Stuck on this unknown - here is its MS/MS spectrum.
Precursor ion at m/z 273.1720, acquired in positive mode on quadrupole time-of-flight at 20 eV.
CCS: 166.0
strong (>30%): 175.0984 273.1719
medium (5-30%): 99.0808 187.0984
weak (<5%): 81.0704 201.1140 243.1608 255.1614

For [M+H]+ the neutral molecule weighs 273.1720 - 1.0073 = 272.1647.
Formula: C15H20N4O, +3.7 ppm, RDBE 8 (one of 11 candidates at 10 ppm).
Interpretation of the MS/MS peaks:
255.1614 C15H19N4+, loss of water (H2O)
243.1608 C14H19N4+, loss of formaldehyde (CH2O)
187.0984 C10H11N4+, loss of C5H10O
175.0984 C9H11N4+, loss of C6H10O
99.0808 C6H11O+, loss of C9H10N4
Explained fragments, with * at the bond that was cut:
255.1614 *CCC(Nc1cccc(-c2ncn(C)n2)c1)C(C)C*
187.0984 *C(*)Nc1cccc(-c2ncn(C)n2)c1
175.0984 *Nc1cccc(-c2ncn(C)n2)c1
99.0808 *C1CCOCC1C
Annotated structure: 3-methyl-N-[3-(1-methyl-1H-1,2,4-triazol-3-yl)phenyl]oxan-4-amine (C15H20N4O), c1ccc(NC2CCOCC2C)cc1-c1ncn(C)n1
